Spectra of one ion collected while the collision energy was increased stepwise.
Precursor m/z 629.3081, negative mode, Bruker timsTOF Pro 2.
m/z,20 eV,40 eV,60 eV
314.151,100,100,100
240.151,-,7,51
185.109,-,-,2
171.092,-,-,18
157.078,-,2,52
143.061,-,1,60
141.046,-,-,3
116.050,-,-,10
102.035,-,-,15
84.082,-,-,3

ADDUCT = [2M-H]-
FRAGMENTS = 314.151 C17H20N3O3-, 240.151 C15H18N3-, 171.092 C11H11N2-, 157.078 C10H9N2-, 143.061 C9H7N2-, 116.050 C8H6N-, 102.035 C7H4N-
FORMULA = C17H21N3O3
SMILES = N#Cc1cccc(CN2CCN(C3(C(=O)O)CCOC3)CC2)c1
